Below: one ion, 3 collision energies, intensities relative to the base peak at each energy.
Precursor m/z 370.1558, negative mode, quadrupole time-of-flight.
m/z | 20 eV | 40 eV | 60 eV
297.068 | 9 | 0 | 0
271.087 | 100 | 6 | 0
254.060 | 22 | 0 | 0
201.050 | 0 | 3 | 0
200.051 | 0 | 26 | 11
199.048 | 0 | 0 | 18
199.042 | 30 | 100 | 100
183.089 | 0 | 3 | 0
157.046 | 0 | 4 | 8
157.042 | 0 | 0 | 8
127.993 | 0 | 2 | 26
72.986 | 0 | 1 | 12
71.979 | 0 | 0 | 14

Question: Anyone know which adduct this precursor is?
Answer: [M-H]-
Question: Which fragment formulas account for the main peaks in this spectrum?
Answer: 271.087 C10H15N4O3S-; 254.060 C10H12N3O3S-; 127.993 C3H2N3OS-
Question: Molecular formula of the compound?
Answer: C15H25N5O4S
Question: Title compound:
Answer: 3-tert-butyl-1-[2-({5-oxo-4-[(oxolan-2-yl)methyl]-4,5-dihydro-1H-1,2,4-triazol-3-yl}sulfanyl)propanoyl]urea
Question: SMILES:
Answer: CC(Sc1n[nH]c(=O)n1CC1CCCO1)C(=O)NC(=O)NC(C)(C)C
